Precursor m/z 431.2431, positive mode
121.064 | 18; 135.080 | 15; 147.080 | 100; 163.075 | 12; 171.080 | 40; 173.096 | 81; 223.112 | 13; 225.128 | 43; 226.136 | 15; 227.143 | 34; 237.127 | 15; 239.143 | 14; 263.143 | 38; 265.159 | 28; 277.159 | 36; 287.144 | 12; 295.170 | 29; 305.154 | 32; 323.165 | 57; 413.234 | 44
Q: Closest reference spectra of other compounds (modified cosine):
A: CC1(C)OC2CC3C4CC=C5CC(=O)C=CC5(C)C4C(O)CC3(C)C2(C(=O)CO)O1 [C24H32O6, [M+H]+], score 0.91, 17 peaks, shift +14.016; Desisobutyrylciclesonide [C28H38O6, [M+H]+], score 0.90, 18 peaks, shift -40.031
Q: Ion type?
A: [M+H]+
Q: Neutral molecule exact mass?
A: 430.2355
Q: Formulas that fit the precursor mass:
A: C25H34O6 (+0.7 ppm), C13H35ClN10O2S (+1.1 ppm), C18H40ClN2O5P (-1.2 ppm), C21H38F4S2 (+1.7 ppm), C17H38N2O8S (+2.2 ppm); 51 CHNOPSFCl formulas within 5 ppm
Q: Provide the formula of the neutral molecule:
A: C25H34O6
Q: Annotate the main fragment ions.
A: 413.234 C25H33O5+; 323.165 C21H23O3+; 225.128 C16H17O+; 173.096 C12H13O+; 147.080 C10H11O+
Q: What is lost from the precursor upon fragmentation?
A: H2O (water) to 413.234
Q: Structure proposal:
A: OC1CC2(C)C(CC3OC(CCC)OC32C(=O)CO)C2CCC3=CC(=O)C=CC3(C)C12
Q: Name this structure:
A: budesonide
Q: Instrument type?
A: Orbitrap ID-X
Q: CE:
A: NCE 20
